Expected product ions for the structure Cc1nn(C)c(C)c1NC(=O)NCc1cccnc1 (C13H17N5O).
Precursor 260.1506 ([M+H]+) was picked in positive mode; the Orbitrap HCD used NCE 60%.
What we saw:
below 5%	81.0570, 121.0394 [C6H5N2O+]
5-30%	42.0337 [C2H4N+], 65.0383, 68.0491, 80.0492 [C5H6N+], 82.0648, 95.0601 [C5H7N2+], 107.0601 [C6H7N2+], 109.0758 [C6H9N2+], 110.0836 [C6H10N2+], 111.0550, 124.0867 [C6H10N3+], 137.0581 [C6H7N3O+]
above 30% of base peak	56.0492, 83.0601, 92.0492 [C6H6N+], 93.0570 [C6H7N+], 135.0551 [C7H7N2O+], 152.0817 [C7H10N3O+]
